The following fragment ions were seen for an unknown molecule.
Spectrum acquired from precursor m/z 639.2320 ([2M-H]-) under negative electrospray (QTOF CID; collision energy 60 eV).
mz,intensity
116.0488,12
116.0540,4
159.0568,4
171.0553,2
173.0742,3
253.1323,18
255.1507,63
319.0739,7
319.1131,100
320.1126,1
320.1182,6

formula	C16H20N2O3S
smiles	S1(=O)(=O)CCC(CCNC(=O)c2cc3ccccc3[nH]2)CC1
